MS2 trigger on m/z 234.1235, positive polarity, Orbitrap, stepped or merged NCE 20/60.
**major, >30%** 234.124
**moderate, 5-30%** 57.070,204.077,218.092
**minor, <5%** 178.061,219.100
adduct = [M+H]+
neutral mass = 233.1164
precursor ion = C12H16N3O2+
fragments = 219.100 C11H13N3O2+; 218.092 C11H12N3O2+; 204.077 C10H10N3O2+; 57.070 C4H9+
formula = C12H15N3O2
rdbe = 7
groups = carboxylic acid; pyridine; pyrazole
smiles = Cn1nc(C(C)(C)C)c2cc(C(=O)O)cnc21
